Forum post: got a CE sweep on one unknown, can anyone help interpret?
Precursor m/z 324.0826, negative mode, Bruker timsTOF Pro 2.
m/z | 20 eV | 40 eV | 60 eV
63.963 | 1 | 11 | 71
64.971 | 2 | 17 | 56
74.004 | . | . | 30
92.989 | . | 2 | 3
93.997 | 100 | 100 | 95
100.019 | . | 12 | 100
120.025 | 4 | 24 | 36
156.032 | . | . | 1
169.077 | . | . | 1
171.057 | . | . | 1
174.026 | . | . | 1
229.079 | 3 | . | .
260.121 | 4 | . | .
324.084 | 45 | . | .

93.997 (CH4NO2S-) is most intense at low collision energy but is overtaken by 100.019 (C7H2N-) at high collision energy.
How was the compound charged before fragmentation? [M-H]-. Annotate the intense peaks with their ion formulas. 120.025 C7H3FN-; 100.019 C7H2N-; 93.997 CH4NO2S-; 64.971 HO2S-; 63.963 O2S-. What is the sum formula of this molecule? C14H16FN3O3S. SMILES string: CNS(=O)(=O)C1CCCN(C(=O)c2ccc(F)c(C#N)c2)C1.
